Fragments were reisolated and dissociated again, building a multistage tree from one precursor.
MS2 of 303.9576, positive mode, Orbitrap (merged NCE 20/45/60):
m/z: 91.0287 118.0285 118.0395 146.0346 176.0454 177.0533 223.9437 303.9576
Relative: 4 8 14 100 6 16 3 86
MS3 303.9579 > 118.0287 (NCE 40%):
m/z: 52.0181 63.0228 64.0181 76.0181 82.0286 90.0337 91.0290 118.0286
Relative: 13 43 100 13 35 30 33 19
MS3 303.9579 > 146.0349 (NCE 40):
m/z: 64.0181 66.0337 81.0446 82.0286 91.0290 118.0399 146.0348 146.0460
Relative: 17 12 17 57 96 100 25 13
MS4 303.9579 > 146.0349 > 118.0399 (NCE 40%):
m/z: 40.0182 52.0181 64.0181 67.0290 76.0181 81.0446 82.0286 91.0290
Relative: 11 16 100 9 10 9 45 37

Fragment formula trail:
C8H7IN3O2+ -(CH3IO)-> C7H4N3O+ -(CO)-> C6H4N3+
- Adduct: [M+H]+
- Identify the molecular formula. C8H6IN3O2
- Elucidated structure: COC(=O)c1cnc2n[nH]c(I)c2c1
- Which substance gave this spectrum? METHYL 3-IODO-1H-PYRAZOLO[3,4-B]PYRIDINE-5-CARBOXYLATE
